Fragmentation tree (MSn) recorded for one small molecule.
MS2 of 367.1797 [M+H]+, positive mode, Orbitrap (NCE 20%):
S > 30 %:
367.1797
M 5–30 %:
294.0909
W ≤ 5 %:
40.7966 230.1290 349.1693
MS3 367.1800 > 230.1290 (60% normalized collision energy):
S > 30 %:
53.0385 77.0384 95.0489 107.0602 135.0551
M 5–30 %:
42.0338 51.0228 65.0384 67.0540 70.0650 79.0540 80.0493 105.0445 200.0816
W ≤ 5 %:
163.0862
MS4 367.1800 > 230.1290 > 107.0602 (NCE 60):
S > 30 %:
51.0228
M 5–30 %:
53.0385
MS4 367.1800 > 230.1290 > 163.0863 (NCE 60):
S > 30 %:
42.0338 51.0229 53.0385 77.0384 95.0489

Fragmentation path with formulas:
C17H27N4O3S+ -(C4H11NO2S)-> C13H16N3O+
Q: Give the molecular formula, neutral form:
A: C17H26N4O3S
Q: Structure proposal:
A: CCn1c(C)c(-c2nc(C3CC3)no2)c(S(=O)(=O)NCC(C)C)c1C
Q: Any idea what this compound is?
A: 4-(3-CYCLOPROPYL-1,2,4-OXADIAZOL-5-YL)-1-ETHYL-2,5-DIMETHYL-N-(2-METHYLPROPYL)-1H-PYRROLE-3-SULFONAMIDE
